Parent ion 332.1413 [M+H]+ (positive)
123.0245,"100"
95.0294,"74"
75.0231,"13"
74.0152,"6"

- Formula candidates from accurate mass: C17H18FN3O3 (+2.4 ppm), C10H26N3O5PS (+2.9 ppm), C14H22ClF4NO (+4.3 ppm), C12H24F3N3S2 (-7.1 ppm); 56 CHNOPSFCl formulas within 10 ppm
- Which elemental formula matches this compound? C17H18FN3O3
- Annotate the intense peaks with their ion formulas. 123.0245 C7H4FO+; 95.0294 C6H4F+; 75.0231 C6H3+
- Identify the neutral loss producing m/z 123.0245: C10H15N3O2
- Substructures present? amide, benzene ring, piperidine, aryl fluoride
- Best-matching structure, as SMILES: Cc1cc(NC(=O)C2CCN(C(=O)c3ccccc3F)CC2)no1
- Which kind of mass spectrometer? Bruker timsTOF Pro 2
- CE: 60 eV
- CCS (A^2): 175.1
